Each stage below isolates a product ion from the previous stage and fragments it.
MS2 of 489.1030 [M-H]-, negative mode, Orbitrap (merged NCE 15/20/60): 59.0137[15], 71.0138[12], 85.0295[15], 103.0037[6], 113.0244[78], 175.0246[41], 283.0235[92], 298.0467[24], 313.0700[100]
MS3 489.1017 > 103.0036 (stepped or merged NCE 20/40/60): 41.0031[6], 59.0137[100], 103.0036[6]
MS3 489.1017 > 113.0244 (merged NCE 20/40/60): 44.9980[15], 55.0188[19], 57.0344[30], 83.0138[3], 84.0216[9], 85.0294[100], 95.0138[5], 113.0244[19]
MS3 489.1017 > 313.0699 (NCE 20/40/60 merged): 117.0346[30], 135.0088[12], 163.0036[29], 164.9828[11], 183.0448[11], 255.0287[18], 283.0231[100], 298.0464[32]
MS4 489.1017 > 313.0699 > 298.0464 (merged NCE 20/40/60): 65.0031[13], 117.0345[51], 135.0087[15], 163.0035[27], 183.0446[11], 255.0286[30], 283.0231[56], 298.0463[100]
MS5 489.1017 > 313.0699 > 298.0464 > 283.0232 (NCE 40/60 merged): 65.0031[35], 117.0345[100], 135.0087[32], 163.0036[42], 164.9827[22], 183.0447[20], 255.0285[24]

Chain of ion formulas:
C23H21O12- -(C20H18O8)-> C3H3O4-
C23H21O12- -(C18H16O9)-> C5H5O3-
C23H21O12- -(C6H8O6)-> C17H13O6- -(CH3)-> C16H10O6- -(CH3)-> C15H7O6-
1. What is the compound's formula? C23H22O12
2. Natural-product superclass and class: Shikimates and Phenylpropanoids / Flavonoids / Flavones
3. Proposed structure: COc1ccc(-c2cc(=O)c3c(O)c(OC)c(OC4OC(C(=O)O)C(O)C(O)C4O)cc3o2)cc1
4. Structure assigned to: Comanthoside B
